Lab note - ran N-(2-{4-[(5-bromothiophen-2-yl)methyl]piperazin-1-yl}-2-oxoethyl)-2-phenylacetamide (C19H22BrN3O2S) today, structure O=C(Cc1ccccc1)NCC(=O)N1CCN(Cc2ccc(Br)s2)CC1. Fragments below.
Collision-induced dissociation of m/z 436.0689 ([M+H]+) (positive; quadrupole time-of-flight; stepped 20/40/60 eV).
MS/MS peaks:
mass,Int.,ion
85.0761,24,C4H9N2+
96.0030,147,C5H4S+
174.9218,1000,C5H4BrS+
261.0054,80,C9H14BrN2S+
349.9850,20,
356.1422,24,C19H22N3O2S+
436.0699,125,C19H23BrN3O2S+
CCS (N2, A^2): 191.0
